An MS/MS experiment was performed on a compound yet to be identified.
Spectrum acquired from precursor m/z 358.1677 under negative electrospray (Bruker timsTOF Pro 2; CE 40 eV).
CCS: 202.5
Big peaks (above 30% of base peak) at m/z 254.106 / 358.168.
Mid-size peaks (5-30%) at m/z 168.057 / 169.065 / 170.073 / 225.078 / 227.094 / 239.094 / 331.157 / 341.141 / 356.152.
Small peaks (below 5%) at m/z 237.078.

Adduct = [M-H]-
Formula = C21H21N5O
Smiles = NC1CN(C(=O)c2cccc(Nc3cnccn3)c2)CC1c1ccccc1
